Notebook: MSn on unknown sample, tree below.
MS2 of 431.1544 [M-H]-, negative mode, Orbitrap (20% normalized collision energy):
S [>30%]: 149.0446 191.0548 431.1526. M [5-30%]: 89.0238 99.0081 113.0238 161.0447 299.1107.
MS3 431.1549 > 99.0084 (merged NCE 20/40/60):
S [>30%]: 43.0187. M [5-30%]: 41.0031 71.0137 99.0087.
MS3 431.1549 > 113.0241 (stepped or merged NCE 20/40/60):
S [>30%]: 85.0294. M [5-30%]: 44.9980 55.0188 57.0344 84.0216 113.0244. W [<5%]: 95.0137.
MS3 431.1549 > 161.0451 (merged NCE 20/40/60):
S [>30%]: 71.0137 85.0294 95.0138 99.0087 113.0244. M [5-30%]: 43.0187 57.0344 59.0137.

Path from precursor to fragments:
C19H27O11- -(C15H24O8)-> C4H3O3-
C19H27O11- -(C14H22O8)-> C5H5O3-
C19H27O11- -(C13H18O6)-> C6H9O5-
- Identify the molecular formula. C19H28O11
- Which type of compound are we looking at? Carbohydrates and carbohydrate conjugates
- NP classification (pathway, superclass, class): Shikimates and Phenylpropanoids; Phenylethanoids (C6-C2); Phenylethanoids
- Report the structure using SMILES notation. OCC1OC(OCCc2ccc(O)cc2)C(OC2OCC(O)(CO)C2O)C(O)C1O
- Identity: Darendoside A
